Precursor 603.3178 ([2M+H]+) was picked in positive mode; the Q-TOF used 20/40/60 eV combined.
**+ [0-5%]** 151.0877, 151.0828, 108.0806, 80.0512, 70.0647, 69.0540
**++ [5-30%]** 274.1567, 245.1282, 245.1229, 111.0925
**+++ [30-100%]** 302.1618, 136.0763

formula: C15H19N5O2
fragments: 302.1618 C15H20N5O2+, 136.0763 C8H10NO+, 80.0512 C5H6N+, 70.0647 C4H8N+
diagnostic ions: 70.0647 = pyrrolinium (proline/pyrrolidine immonium)
groups: lactam; methoxy; primary amine; benzene ring
smiles: COc1ccccc1N1CCC(n2cc(CCN)nn2)C1=O
name: 3-[4-(2-aminoethyl)-1H-1,2,3-triazol-1-yl]-1-(2-methoxyphenyl)pyrrolidin-2-one
